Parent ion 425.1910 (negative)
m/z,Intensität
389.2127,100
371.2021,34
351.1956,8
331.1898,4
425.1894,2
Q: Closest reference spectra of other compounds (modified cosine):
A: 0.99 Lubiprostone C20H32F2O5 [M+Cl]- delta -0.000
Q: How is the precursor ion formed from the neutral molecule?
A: [M+Cl]-
Q: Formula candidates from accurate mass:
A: C20H32F2O5 (-0.5 ppm), C21H36F2S2 (-2.7 ppm), C21H33F3OS (+3.0 ppm), C21H28F2N4O (-3.9 ppm); 27 CHNOPSFCl formulas within 5 ppm
Q: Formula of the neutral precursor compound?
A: C20H32F2O5
Q: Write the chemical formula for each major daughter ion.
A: 389.2127 C20H31F2O5-; 371.2021 C20H29F2O4-
Q: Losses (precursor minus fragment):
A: ClH (hydrogen chloride) to 389.2127
Q: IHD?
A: 4
Q: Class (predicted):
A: Eicosanoids
Q: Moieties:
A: carboxylic acid; ketone; alcohol
Q: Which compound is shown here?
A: Prostan-1-oic acid, 16,16-difluoro-11-hydroxy-9,15-dioxo-, (11alpha)-
Q: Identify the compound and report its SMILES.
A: CCCCC(F)(F)C(=O)CCC1C(O)CC(=O)C1CCCCCCC(=O)O
Q: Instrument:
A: Orbitrap ID-X
Q: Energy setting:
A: NCE 15
